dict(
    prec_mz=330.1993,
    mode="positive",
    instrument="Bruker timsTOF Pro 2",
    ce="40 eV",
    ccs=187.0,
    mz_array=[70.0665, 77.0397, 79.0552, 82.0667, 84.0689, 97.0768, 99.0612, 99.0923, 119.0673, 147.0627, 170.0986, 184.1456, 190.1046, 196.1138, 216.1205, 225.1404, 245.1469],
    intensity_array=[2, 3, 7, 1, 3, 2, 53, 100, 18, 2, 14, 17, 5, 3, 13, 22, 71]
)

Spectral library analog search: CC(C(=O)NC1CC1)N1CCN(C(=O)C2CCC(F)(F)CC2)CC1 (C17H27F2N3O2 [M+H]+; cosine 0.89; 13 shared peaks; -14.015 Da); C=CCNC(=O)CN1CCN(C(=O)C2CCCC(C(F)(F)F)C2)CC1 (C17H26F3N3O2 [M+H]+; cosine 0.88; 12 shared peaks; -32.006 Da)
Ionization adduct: [M+H]+
Possible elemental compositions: C16H25F2N3O2 (+1.6 ppm), C19H27N3S (-1.7 ppm), C13H26F3N3O3 (-1.8 ppm), C11H26ClF2N7 (+4.2 ppm), C9H22F3N9O (+6.3 ppm); 25 CHNOPSFCl formulas within 10 ppm
Which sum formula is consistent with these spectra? C16H25F2N3O2
Determine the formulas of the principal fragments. 245.1469 C12H19F2N2O+; 184.1456 C9H18N3O+; 119.0673 C6H9F2+; 99.0923 C5H11N2+; 99.0612 C6H8F+
Top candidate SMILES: O=C(CN1CCN(C(=O)C2CCCC(F)(F)C2)CC1)NC1CC1
What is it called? N-cyclopropyl-2-[4-(3,3-difluorocyclohexanecarbonyl)piperazin-1-yl]acetamide
